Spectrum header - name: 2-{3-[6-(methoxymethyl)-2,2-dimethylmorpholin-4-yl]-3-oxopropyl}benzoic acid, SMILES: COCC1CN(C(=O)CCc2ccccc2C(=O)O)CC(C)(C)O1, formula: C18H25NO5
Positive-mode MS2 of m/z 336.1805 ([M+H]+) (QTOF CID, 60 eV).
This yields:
**ABUNDANT** 131.050; 103.055
**LESS ABUNDANT** 115.055; 105.070; 91.055; 77.039
**LOW ABUNDANCE** 160.076; 146.061; 133.065; 130.066; 119.050; 117.071; 102.047; 84.081
Ion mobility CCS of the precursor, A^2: 180.2
